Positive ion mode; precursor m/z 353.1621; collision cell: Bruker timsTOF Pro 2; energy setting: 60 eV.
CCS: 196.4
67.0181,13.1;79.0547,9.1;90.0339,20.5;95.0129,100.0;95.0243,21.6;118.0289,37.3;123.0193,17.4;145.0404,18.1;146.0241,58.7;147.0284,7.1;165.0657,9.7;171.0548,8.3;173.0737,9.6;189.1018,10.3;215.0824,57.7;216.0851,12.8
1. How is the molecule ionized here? [M+H]+
2. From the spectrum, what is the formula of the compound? C19H20N4O3
3. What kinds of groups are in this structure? amide; benzene ring
4. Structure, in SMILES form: CCCn1nc(C(=O)Nc2cccc(-c3nc(C)c(C)o3)c2)ccc1=O
